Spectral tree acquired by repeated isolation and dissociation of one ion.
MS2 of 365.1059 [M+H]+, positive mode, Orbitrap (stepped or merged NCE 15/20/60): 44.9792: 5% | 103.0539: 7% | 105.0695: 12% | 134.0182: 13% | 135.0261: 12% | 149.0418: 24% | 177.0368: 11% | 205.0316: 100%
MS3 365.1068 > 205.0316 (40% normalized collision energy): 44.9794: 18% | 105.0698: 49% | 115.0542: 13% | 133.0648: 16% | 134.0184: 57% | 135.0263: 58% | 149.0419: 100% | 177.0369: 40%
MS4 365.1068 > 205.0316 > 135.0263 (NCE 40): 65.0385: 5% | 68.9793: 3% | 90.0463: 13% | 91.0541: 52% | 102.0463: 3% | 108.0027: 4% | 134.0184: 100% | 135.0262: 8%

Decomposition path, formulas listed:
C19H17N4O2S+ -(C8H8N4)-> C11H9O2S+
- Formula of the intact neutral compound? C19H16N4O2S
- Tentative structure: Cc1ccc(-n2nnnc2SCc2cc(=O)oc3cc(C)ccc23)cc1
